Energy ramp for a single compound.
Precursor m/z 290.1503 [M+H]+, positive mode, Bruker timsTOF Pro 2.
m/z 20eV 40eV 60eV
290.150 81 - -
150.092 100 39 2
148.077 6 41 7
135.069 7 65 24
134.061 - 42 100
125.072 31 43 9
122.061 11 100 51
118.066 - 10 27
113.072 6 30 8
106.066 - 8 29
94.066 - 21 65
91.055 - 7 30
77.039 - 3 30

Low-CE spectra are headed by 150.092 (C9H12NO+); high-CE spectra are headed by 134.061 (C8H8NO+).
1. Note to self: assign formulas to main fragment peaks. 150.092 C9H12NO+, 148.077 C9H10NO+, 135.069 C8H9NO+, 134.061 C8H8NO+, 125.072 C6H9N2O+, 122.061 C7H8NO+, 118.066 C8H8N+, 113.072 C5H9N2O+
2. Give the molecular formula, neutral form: C15H19N3O3
3. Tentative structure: Cc1ccc(OC)c(NC(=O)COc2cnn(CC)c2)c1
